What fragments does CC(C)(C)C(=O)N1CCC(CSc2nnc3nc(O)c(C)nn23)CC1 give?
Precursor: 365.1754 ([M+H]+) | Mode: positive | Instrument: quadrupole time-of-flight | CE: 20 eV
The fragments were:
ProductMz:
365.1767 182.1544 98.0970 281.1183 268.0863
I(rel):
999 697 429 101 30
Ion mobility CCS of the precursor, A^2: 184.5
